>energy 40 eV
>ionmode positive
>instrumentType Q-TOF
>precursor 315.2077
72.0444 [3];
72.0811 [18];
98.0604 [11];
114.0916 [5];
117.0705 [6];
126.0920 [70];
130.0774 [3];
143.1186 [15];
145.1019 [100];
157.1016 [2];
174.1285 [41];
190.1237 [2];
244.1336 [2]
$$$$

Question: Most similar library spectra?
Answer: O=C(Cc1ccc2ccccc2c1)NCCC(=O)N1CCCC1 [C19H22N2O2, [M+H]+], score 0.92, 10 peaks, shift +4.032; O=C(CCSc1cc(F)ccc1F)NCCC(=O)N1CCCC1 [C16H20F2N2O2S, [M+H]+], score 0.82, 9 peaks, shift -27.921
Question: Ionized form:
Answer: [M+H]+
Question: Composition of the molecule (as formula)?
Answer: C19H26N2O2
Question: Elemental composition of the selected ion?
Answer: C19H27N2O2+
Question: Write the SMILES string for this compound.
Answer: O=C(Cc1ccc2c(c1)CCCC2)NCCC(=O)N1CCCC1
